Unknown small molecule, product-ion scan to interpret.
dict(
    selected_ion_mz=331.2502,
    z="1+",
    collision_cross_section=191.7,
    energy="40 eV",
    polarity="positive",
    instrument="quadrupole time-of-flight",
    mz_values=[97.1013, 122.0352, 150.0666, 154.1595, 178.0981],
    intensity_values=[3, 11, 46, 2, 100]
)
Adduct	[M+H]+
Neutral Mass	330.2420
Precursor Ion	C19H31N4O+
Formula	C19H30N4O
Rdbe	7
Groups	urea, pyrazole
Smiles	CCn1nc(NC(=O)N(CC2CCCCC2)C2CC2)cc1C1CC1
